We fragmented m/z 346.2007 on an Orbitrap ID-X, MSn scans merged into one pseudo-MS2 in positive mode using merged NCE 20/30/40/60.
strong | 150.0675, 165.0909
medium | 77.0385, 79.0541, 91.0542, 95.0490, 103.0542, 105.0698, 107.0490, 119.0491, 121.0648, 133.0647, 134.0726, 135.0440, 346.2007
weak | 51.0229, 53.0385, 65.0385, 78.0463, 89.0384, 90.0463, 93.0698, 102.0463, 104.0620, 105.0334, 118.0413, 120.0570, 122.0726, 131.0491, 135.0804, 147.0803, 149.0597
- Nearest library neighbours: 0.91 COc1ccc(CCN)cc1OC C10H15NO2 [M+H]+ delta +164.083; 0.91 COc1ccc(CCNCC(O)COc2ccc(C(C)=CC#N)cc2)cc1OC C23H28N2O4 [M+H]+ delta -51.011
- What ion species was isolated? [M+H]+
- Exact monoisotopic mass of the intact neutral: 345.1940
- Possible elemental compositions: C14H28N5O3P (+1.3 ppm), C20H27NO4 (-1.7 ppm), C11H29FN5O4P (-2.0 ppm), C21H28FNS (+2.2 ppm), C10H29Cl2N9 (+3.3 ppm); 14 CHNOPSFCl formulas within 5 ppm
- Assigned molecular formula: C20H27NO4
- Assigned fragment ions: 165.0909 C10H13O2+; 150.0675 C9H10O2+; 135.0440 C8H7O2+; 134.0726 C9H10O+; 105.0698 C8H9+; 95.0490 C6H7O+; 91.0542 C7H7+; 79.0541 C6H7+
- Compound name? Bevantolol
- Predicted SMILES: COc1ccc(CCNCC(O)COc2cccc(C)c2)cc1OC
